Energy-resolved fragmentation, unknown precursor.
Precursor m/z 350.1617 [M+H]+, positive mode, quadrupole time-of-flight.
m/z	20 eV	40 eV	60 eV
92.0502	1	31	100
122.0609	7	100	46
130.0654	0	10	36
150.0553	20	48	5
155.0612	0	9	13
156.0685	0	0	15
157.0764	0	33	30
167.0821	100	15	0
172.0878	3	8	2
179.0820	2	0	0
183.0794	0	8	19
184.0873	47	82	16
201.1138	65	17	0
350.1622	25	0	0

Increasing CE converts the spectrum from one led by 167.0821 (C8H11N2O2+) to one led by 92.0502 (C6H6N+).
Question: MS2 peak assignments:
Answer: 201.1138 C11H13N4+, 184.0873 C11H10N3+, 167.0821 C8H11N2O2+, 157.0764 C10H9N2+, 156.0685 C10H8N2+, 155.0612 C10H7N2+, 150.0553 C8H8NO2+, 122.0609 C7H8NO+
Question: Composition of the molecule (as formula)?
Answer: C19H19N5O2
Question: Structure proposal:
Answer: COc1cccnc1CC(=O)N1CCc2nc[nH]c2C1c1cccnc1
